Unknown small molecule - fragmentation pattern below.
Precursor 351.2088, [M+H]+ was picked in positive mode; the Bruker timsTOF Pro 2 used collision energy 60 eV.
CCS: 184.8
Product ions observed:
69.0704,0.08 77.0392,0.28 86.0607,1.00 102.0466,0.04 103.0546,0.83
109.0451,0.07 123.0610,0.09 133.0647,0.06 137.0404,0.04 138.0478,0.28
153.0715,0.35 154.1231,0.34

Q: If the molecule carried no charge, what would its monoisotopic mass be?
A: 350.2006
Q: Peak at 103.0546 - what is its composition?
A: C8H7+
Q: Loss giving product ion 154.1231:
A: C10H12FNO2
Q: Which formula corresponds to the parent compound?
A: C19H27FN2O3
Q: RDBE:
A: 7
Q: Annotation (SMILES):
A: COc1cccc(F)c1C(C)NC(=O)C1COCCN1CC1CCC1
